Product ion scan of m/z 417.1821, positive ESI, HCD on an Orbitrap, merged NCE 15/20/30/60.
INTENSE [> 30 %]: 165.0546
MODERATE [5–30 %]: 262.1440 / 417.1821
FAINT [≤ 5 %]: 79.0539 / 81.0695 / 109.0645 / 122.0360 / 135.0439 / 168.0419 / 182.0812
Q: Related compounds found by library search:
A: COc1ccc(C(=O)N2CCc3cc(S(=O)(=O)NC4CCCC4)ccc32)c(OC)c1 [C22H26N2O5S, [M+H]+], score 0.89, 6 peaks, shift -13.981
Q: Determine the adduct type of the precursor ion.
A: [M+H]+
Q: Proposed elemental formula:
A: C22H25FN2O5
Q: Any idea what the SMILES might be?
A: O(C)c1cc(OC)ccc1C(=O)NC1CCCC(OC(=O)Nc2ccc(F)cc2)C1
